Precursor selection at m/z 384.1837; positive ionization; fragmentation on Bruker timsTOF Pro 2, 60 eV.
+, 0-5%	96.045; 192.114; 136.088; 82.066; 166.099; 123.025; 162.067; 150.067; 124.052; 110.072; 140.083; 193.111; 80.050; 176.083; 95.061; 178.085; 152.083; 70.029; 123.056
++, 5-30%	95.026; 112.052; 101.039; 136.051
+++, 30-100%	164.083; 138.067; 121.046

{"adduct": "[M+H]+", "formula": "C20H22FN5O2", "fragments": "82.066 C5H8N+", "groups": "tertiary amine, benzene ring, piperazine, pyrimidine, aryl fluoride", "smiles": "CCOc1ccnc(N2CCN(Cc3ncc(-c4cccc(F)c4)o3)CC2)n1", "name": "4-ethoxy-2-(4-{[5-(3-fluorophenyl)-1,3-oxazol-2-yl]methyl}piperazin-1-yl)pyrimidine"}
